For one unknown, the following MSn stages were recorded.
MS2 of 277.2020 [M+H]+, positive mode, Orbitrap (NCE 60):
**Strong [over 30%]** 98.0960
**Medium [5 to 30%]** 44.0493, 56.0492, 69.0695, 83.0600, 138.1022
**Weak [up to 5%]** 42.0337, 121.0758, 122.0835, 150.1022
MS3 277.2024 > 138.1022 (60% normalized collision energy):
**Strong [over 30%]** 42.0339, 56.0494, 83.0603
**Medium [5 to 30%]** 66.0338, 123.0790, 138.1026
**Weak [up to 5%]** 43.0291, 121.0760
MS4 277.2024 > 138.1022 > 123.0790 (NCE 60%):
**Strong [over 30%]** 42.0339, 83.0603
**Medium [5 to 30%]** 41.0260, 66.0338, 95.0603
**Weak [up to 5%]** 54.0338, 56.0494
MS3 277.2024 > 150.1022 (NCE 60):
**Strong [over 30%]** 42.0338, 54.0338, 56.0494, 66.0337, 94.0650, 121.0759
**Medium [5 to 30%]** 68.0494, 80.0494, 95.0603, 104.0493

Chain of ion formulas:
C15H25N4O+ -(C8H13NO)-> C7H12N3+ -(CH3)-> C6H9N3+
C15H25N4O+ -(C7H13NO)-> C8H12N3+
FORMULA: C15H24N4O
SMILES: CCc1nc(C)cc(NCC2CCN(C(C)=O)CC2)n1
